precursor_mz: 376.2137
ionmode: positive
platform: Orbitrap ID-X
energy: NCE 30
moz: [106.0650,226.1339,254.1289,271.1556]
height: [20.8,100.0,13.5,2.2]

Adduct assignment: [M+H]+. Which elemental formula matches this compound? C22H25N5O. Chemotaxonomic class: Amino acids, peptides, and analogues. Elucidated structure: C(CNC(=O)C(Cc1ccccc1)Nc1nc(C)cc(C)n1)c1ccncc1.
